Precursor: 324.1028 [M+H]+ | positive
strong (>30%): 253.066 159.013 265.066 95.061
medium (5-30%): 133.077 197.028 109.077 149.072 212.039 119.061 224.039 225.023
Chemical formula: C14H15ClFN5O. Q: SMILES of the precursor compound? Cn1cc(C2CN(c3ncc(Cl)cc3F)CC2C(N)=O)cn1. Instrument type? Bruker timsTOF Pro 2. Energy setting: 40 eV. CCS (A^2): 171.2.
